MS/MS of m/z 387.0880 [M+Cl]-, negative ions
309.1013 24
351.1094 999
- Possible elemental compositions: C15H23ClF2N2OS (-0.5 ppm), C17H21ClN2O4 (-1.1 ppm), C15H25FO4S2 (+2.2 ppm), C12H21ClF4N2O3 (+2.6 ppm); 90 CHNOPSFCl formulas within 10 ppm
- Assigned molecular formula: C17H21ClN2O4
- From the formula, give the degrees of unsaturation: 8
- What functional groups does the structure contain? amide; alcohol; benzene ring; pyrrolidine; aryl chloride
- In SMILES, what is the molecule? CC(=O)N1CC(O)CC1C(=O)NC1CCCOc2c(Cl)cccc21
- Name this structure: (2R,4R)-1-acetyl-N-(9-chloro-2,3,4,5-tetrahydro-1-benzoxepin-5-yl)-4-hydroxypyrrolidine-2-carboxamide
- Instrument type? Bruker timsTOF Pro 2
- Which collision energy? 20 eV
- Collision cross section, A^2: 189.0
